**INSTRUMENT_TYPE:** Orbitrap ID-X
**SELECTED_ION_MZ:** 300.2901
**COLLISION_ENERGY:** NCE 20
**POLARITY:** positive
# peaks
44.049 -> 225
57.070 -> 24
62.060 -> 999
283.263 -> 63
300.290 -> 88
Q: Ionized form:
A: [M+H]+
Q: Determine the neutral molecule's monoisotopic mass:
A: 299.2824
Q: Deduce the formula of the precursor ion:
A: C18H38NO2+
Q: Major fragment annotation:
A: 283.263 C18H35O2+; 62.060 C2H8NO+; 44.049 C2H6N+
Q: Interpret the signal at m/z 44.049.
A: C2H6N+
Q: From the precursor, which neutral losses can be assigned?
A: H3N (ammonia) to 283.263
Q: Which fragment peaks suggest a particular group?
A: 57.070 = butyl cation
Q: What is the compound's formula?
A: C18H37NO2
Q: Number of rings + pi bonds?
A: 1
Q: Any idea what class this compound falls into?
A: Organic acids and derivatives > Carboximidic acids and derivatives > Carboximidic acids
Q: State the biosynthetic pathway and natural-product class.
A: Fatty acids > Fatty amides > N-acyl ethanolamines (endocannabinoids)
Q: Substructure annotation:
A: amide, alcohol, long alkyl chain
Q: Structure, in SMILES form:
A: CCCCCCCCCCCCCCCC(=O)NCCO
Q: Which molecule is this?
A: Palmitoylethanolamide
